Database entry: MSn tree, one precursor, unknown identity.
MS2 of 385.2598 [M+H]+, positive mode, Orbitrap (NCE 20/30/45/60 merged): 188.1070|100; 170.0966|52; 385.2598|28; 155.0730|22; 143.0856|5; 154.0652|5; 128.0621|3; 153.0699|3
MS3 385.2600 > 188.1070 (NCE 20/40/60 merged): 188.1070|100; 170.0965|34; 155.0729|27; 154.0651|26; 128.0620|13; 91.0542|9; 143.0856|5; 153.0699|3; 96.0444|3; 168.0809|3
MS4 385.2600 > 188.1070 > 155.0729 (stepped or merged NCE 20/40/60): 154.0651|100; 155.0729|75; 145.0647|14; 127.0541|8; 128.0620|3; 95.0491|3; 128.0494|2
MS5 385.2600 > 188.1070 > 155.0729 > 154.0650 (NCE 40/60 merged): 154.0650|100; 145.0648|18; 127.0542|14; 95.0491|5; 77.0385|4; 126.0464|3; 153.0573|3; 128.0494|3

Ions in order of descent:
C22H33N4O2+ -(C10H19N3O)-> C12H14NO+ -(CH5O)-> C11H9N+ -(H)-> C11H8N+
- Assigned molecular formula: C22H32N4O2
- Compound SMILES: Cc1ccc(N2CCCC2)c(C(=O)NC2CCN(C3CCN(C)C3=O)CC2)c1
